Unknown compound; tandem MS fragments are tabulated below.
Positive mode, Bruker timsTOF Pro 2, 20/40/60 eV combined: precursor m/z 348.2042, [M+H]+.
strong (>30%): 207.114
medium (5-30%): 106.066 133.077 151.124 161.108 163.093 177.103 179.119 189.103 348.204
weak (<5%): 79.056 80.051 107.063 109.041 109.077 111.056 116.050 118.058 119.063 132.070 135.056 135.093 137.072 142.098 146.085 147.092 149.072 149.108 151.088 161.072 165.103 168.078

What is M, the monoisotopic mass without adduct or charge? 347.1957. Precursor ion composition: C17H26N5O3+. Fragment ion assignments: 207.114 C11H15N2O2+; 189.103 C11H13N2O+; 179.119 C10H15N2O+; 177.103 C10H13N2O+; 161.108 C10H13N2+; 151.124 C9H15N2+; 133.077 C8H9N2+; 106.066 C7H8N+. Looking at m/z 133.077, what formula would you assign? C8H9N2+. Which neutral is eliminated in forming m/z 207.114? C6H11N3O. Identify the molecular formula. C17H25N5O3. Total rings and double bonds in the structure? 8. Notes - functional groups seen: amide, urea, piperazine, pyrazole. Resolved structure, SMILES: C1COCCC1c1nn(CC)cc1C(=O)N1CCN2C(=O)NCC2C1.
